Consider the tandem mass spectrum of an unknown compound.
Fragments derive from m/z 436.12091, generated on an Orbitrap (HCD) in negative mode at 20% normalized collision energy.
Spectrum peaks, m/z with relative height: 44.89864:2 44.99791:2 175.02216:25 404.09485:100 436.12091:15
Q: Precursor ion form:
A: [M-H]-
Q: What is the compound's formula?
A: C24H23NO5S
Q: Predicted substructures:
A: carboxylic acid; methoxy; benzene ring; thiophene
Q: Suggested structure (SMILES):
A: COC(Cc1ccc(OCCc2nc(-c3ccccc3)oc2C)c2ccsc12)C(=O)O
Q: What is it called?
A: Aleglitazar
